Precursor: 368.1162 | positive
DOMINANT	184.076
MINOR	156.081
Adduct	[M+H]+
Neutral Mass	367.1088
Formula	C20H18ClN3O2
Precursor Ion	C20H19ClN3O2+
Fragments	184.076 C12H10NO+
Smiles	O=C(CCc1ccc2ccccc2n1)NCC(=O)Nc1ccc(Cl)cc1
Name	N-{[(4-chlorophenyl)carbamoyl]methyl}-3-(quinolin-2-yl)propanamide
Instrument	Orbitrap ID-X
Collision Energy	NCE 30%
